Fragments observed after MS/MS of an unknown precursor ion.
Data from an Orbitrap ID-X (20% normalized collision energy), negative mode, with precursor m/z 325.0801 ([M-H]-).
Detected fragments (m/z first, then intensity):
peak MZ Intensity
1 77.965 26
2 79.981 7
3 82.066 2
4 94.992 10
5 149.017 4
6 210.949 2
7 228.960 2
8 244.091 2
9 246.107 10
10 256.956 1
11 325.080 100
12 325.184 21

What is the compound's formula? C13H18N4O2S2. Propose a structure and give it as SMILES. NS(=O)(=O)NCC1CCCN(c2nc3ccccc3s2)C1.
